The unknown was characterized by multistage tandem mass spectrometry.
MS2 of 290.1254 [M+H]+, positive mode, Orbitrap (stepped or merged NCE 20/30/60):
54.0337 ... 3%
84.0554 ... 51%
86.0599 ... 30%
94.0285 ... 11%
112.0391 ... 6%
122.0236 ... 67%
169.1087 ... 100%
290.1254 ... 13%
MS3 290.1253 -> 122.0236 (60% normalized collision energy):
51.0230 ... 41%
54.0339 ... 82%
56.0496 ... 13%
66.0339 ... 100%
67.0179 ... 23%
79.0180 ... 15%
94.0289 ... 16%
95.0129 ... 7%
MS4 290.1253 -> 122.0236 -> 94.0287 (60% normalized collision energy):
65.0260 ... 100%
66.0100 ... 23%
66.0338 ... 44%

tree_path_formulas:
C13H16N5O3+ -(C7H12N4O)-> C6H4NO2+ -(CO)-> C5H4NO+
{"formula": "C13H15N5O3", "smiles": "Cn1ncnc1C1COCCN1C(=O)c1ccc(=O)[nH]c1"}
